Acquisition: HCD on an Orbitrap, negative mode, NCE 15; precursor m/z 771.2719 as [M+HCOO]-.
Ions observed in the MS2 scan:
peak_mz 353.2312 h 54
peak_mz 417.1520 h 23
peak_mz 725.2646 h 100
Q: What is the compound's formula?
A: C34H46O17
Q: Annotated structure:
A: COc1cc(C2OCC3C(c4cc(OC)c(OC5OC(CO)C(O)C(O)C5OC5OC(C)C(O)C(O)C5O)c(OC)c4)OCC23)cc(OC)c1O
